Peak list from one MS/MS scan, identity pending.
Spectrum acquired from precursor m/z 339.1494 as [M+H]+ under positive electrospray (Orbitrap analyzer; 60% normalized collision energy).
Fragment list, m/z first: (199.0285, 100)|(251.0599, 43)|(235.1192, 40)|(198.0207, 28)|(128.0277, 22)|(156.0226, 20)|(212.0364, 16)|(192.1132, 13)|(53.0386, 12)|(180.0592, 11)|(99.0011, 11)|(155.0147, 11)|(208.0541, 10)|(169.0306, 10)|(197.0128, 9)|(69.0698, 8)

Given [M+H]+, one obtains M = 339.1494 - 1.0073 = 338.1421 Da.
At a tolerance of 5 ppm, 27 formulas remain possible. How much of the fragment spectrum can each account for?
C16H28Cl2O3 +1.7 ppm, 59%
C15H22N4O3S +2.5 ppm, 100%
C14H24ClFN2O4 +3.7 ppm, 85%
C13H24FN2O5P +4.2 ppm, 71%
The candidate C15H22N4O3S wins on explained fragment intensity; error +2.5 ppm, RDBE 7.
Fragment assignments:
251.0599 C10H11N4O2S+, loss of C5H12O
235.1192 C11H15N4O2+, loss of C4H8OS
199.0285 C6H7N4O2S+, loss of C9H16O
197.0128 C6H5N4O2S+, loss of C9H18O
69.0698 C5H9+, loss of C10H14N4O3S
53.0386 C4H5+, loss of C11H18N4O3S
Putative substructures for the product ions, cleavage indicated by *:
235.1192 *c1nc2c(c(=O)[nH]c(=O)n2C)n1CCC(C)C
199.0285 *Sc1nc2c(c(=O)[nH]c(=O)n2C)n1*
197.0128 *Sc1nc2c(c(=O)[nH]c(=O)n2C)n1*
69.0698 *CCC(C)C
It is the C15H22N4O3S compound drawn as c1(=O)[nH]c(=O)c2c(nc(SC(C)C(C)=O)n2CCC(C)C)n1C.
